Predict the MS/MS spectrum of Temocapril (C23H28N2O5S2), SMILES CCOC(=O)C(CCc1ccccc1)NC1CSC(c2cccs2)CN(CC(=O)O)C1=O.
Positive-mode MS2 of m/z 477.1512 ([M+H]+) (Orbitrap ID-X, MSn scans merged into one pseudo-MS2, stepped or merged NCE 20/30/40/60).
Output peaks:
**above 30% of base peak** 91.054 / 134.018 / 178.032
**5-30%** 65.038 / 89.038 / 99.014 / 111.026 / 123.026 / 150.037 / 166.998 / 190.032 / 190.068
